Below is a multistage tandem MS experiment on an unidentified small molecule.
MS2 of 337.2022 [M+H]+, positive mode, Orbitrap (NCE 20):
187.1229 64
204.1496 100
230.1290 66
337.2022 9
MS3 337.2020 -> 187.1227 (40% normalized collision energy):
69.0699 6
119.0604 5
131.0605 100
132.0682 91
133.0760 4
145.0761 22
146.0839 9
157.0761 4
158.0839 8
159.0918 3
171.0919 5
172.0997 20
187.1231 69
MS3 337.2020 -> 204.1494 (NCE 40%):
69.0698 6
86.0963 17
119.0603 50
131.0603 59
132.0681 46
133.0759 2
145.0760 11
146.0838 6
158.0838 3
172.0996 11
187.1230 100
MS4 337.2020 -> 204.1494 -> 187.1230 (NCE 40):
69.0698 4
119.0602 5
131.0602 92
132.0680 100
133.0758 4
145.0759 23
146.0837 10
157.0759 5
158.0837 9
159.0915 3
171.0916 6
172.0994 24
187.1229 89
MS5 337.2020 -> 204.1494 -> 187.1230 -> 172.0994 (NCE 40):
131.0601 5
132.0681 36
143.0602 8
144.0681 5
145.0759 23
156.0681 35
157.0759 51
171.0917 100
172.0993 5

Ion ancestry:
C20H25N4O+ -(C8H10N2O)-> C12H15N2+
C20H25N4O+ -(C8H7NO)-> C12H18N3+ -(H3N)-> C12H15N2+ -(CH3)-> C11H12N2+
1. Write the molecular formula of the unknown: C20H24N4O
2. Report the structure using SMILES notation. CCC(C)C(NC(=O)NCc1ccccc1)c1nc2ccccc2[nH]1
